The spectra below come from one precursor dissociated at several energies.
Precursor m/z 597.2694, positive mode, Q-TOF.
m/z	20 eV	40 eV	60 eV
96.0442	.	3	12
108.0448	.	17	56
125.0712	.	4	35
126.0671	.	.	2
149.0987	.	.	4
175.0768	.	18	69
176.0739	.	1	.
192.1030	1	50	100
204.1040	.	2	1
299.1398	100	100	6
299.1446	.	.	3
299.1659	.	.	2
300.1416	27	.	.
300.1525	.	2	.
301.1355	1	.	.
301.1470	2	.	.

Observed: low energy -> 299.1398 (C17H19N2O3+) base peak; high energy -> 192.1030 (C11H14NO2+) base peak.
adduct	[2M+H]+
formula	C17H18N2O3
smiles	O=C(NCc1ccc(O)nc1)c1ccc2c(c1O)CCCC2
